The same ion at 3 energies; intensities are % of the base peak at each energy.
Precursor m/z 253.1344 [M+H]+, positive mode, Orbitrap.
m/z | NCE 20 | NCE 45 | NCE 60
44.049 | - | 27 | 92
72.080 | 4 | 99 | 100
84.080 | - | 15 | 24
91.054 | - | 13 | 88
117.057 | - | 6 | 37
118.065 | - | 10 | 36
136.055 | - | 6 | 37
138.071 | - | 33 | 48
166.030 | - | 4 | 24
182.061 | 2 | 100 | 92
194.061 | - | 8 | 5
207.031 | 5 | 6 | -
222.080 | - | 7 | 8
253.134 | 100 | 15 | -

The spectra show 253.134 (C13H18FN2O2+) as the strongest signal at low energy, with 72.080 (C4H10N+) taking its place at high energy.
1. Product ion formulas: 182.061 C9H9FNO2+, 166.030 C8H5FNO2+, 138.071 C8H9FN+, 136.055 C8H7FN+, 118.065 C8H8N+, 117.057 C8H7N+, 84.080 C5H10N+, 72.080 C4H10N+
2. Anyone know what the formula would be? C13H17FN2O2
3. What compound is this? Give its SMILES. Fc1cc(C(=O)O)ccc1N1CCN(CC)CC1
